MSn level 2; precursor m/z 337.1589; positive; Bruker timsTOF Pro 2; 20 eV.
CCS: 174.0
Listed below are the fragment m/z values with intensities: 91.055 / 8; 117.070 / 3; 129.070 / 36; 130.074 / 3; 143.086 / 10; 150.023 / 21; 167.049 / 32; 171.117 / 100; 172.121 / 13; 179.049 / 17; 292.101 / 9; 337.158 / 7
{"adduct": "[M+H]+", "neutral_mass": "336.1508", "candidate_formulas": "C17H24N2O3S (+2.6 ppm), C15H21FN6S (-4.8 ppm), C9H20F4N6O3 (-5.0 ppm), C10H21FN8O2S (+7.1 ppm), C14H25F5OS (-8.9 ppm); 50 CHNOPSFCl formulas within 10 ppm", "formula": "C17H24N2O3S", "fragments": "171.117 C13H15+, 167.049 C12H7O+, 129.070 C10H9+", "smiles": "CN(C)S(=O)(=O)CC(=O)N1CC2CCCCC21c1ccccc1"}
